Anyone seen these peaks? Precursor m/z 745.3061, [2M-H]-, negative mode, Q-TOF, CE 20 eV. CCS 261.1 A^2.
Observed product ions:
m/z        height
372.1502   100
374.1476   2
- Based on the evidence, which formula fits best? C18H23N5O2S
- What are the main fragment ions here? 372.1502 C18H22N5O2S-
- Anyone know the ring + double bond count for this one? 10
